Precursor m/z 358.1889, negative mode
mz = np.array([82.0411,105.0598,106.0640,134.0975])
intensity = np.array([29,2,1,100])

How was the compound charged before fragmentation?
[M+HCOO]-
Monoisotopic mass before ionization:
313.1903
Which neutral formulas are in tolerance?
C17H23N5O (+1.4 ppm), C14H24FN5O2 (-2.3 ppm), C11H25F2N5O3 (-5.9 ppm), C13H29ClFN3O2 (-8.1 ppm), C10H28N5O4P (+9.0 ppm); 17 CHNOPSFCl formulas within 10 ppm
What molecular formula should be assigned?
C17H23N5O
Translate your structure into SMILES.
CCCc1ccc(NC(=O)NC2CCCn3nc(C)nc32)cc1
Which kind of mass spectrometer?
Bruker timsTOF Pro 2
Collision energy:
60 eV
CCS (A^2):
197.6
